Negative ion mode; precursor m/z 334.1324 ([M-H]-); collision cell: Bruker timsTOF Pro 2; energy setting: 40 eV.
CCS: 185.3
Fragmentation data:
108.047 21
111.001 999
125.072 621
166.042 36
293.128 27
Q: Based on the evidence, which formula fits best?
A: C17H22ClN3O2
Q: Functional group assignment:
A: amide, urea, benzene ring, piperidine, aryl chloride
Q: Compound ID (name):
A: N-(1-acetylpiperidin-4-yl)-2-(4-chlorophenyl)azetidine-1-carboxamide
Q: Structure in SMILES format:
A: CC(=O)N1CCC(NC(=O)N2CCC2c2ccc(Cl)cc2)CC1
